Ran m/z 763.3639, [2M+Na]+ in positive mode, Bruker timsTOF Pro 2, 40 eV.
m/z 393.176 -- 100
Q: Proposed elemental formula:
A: C19H25F3N2O2
